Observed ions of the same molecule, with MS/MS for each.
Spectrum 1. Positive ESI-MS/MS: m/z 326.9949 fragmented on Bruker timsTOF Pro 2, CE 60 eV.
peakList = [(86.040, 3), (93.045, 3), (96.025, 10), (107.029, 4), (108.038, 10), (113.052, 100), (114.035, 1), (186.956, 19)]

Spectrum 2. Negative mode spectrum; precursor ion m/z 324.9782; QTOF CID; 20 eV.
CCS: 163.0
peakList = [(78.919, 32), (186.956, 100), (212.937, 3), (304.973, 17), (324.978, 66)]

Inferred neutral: 325.9876 from 326.9949 as [M+H]+, 325.9855 from 324.9782 as [M-H]-
Composition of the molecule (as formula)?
C13H9BrF2N2O
Assigned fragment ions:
from the [M+H]+ precursor, 108.038 C7H5F+; 107.029 C7H4F+; 96.025 C5H3FN+; 93.045 C5H5N2+
Identify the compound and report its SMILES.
c1(Br)ccc(CC(=O)Nc2ccncc2F)cc1F
Molecule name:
2-(4-bromo-3-fluorophenyl)-N-(3-fluoropyridin-4-yl)acetamide
